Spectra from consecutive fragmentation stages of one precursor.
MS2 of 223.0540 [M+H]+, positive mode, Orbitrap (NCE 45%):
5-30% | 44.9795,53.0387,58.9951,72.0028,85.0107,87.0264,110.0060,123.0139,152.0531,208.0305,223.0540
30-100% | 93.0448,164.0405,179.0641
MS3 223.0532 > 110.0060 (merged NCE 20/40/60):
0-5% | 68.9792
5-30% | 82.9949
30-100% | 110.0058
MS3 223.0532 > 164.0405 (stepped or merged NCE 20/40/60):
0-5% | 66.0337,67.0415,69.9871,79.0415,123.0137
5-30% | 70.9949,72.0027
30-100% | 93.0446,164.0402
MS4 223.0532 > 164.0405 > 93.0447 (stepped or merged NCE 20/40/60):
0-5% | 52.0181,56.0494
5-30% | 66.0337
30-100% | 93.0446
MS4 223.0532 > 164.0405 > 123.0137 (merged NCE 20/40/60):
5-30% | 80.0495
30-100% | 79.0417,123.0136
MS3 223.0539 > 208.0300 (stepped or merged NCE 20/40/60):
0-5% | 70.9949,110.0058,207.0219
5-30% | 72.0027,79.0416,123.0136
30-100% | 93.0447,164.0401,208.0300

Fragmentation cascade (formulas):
C10H11N2O2S+ -(C5H7NO2)-> C5H4NS+
C10H11N2O2S+ -(C2H3O2)-> C8H8N2S+ -(C2H3N)-> C6H5NS+
C10H11N2O2S+ -(CH3)-> C9H8N2O2S+
{"formula": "C10H10N2O2S", "smiles": "CCc1nc(-n2cccc2)sc1C(=O)O"}
